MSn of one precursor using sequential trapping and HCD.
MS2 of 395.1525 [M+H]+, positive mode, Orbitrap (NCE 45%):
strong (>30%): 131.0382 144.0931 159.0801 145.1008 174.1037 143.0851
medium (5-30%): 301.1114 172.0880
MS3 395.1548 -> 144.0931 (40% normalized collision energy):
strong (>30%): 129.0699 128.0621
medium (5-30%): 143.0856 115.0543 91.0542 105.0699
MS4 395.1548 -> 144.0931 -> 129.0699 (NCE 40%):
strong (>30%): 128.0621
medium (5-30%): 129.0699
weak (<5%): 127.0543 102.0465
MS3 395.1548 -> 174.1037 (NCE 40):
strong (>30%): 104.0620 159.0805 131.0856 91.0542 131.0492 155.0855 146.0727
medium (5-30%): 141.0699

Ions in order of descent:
C21H23N4O2S+ -(C10H11N4O2S)-> C11H12+ -(CH3)-> C10H9+
C21H23N4O2S+ -(C9H9N4OS)-> C12H14O+
1. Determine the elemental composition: C21H22N4O2S
2. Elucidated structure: Nn1c(COc2ccccc2)nnc1SCC(=O)c1ccc2c(c1)CCCC2
